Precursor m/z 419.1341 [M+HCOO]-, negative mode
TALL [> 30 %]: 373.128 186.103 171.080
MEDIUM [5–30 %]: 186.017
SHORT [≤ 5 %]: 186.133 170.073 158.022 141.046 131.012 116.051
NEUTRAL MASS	374.1354
FORMULA	C19H17F3N4O
FRAGMENTS	373.128 C19H16F3N4O-, 186.103 C11H12N3-, 186.017 C8H3F3NO-, 171.080 C10H9N3-, 158.022 C7H3F3N-
SMILES	N(Cc1cc(F)c(F)c(F)c1)C(=O)Nc1c(-c2ccccc2)c(C)nn1C
INSTRUMENT	Orbitrap ID-X
COLLISION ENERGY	NCE 15/20/60 merged
